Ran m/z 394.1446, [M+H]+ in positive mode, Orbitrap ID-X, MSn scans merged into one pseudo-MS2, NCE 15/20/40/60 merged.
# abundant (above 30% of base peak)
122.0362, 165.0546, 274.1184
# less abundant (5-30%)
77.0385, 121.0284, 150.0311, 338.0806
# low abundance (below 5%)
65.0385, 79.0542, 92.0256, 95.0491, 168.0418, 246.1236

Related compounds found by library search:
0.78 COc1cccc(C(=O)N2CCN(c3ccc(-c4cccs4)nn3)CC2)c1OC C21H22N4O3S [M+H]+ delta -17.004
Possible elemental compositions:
C17H28ClNO5S (-0.9 ppm), C14H22F2N5O4P (-1.1 ppm), C13H26F3N3O3S2 (+1.4 ppm), C13H29FNO7PS (-3.3 ppm), C18H23N3O5S (+3.8 ppm); 63 CHNOPSFCl formulas within 5 ppm
Based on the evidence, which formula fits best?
C18H23N3O5S
Main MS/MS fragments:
338.0806 C14H16N3O5S+; 274.1184 C14H16N3O3+; 246.1236 C13H16N3O2+; 165.0546 C9H9O3+; 150.0311 C8H6O3+; 122.0362 C7H6O2+; 121.0284 C7H5O2+; 77.0385 C6H5+
Which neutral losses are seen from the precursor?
C4H8 (butene) to 338.0806
Are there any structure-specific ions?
77.0385 = phenyl
Tentative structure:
O(C)c1c(OC)cccc1C(=O)Nc1c2c(nn1C(C)(C)C)CS(=O)(=O)C2
